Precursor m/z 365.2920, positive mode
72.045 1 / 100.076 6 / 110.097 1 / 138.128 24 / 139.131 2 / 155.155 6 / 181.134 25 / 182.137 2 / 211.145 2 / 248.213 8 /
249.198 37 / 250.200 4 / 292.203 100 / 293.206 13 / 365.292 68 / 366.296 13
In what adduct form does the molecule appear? [M+H]+. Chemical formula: C20H36N4O2. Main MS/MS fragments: 292.203 C16H26N3O2+, 249.198 C15H25N2O+, 248.213 C15H26N3+, 181.134 C10H17N2O+, 138.128 C9H16N+. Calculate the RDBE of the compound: 5. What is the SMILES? CCN(CC)C(=O)N1CCC(C(=O)N2CCC3(CCNCC3)CC2)CC1. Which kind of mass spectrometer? Bruker timsTOF Pro 2. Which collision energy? stepped 20/40/60 eV. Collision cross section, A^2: 192.2.
